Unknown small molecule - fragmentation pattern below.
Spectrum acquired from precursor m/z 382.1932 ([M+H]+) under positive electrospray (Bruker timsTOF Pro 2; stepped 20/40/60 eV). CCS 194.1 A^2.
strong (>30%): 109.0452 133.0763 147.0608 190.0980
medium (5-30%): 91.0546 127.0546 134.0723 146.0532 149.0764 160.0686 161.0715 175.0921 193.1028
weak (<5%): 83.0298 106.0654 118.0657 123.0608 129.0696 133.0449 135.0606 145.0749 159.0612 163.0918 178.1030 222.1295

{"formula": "C22H24FN3O2", "smiles": "Cc1ccc(-c2noc(CNC3(Cc4ccc(F)cc4)CCOCC3)n2)cc1", "name": "4-[(4-fluorophenyl)methyl]-N-{[3-(4-methylphenyl)-1,2,4-oxadiazol-5-yl]methyl}oxan-4-amine"}
